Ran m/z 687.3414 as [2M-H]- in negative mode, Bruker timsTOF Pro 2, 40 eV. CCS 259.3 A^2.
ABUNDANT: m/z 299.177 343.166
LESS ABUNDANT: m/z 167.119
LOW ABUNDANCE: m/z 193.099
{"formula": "C19H24N2O4", "smiles": "O=C(CCc1ccccc1)N1CCCN(C(=O)C2(C(=O)O)CC2)CC1"}
